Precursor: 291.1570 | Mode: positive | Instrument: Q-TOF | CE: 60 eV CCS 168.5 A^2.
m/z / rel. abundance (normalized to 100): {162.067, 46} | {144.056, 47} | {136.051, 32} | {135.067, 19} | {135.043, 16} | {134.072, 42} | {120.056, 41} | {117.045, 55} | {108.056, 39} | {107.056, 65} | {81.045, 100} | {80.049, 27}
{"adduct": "[M+H]+", "neutral_mass": "290.1491", "precursor_ion": "C13H19N6O2+", "fragments": "162.067 C8H8N3O+, 144.056 C8H6N3+, 136.051 C6H6N3O+, 134.072 C7H8N3+, 120.056 C6H6N3+, 108.056 C5H6N3+, 81.045 C4H5N2+, 80.049 C5H6N+", "formula": "C13H18N6O2", "smiles": "CCOc1cncc(N2CC(OC)CC2c2ncn[nH]2)n1", "name": "2-ethoxy-6-[(2S,4R)-4-methoxy-2-(1H-1,2,4-triazol-5-yl)pyrrolidin-1-yl]pyrazine"}
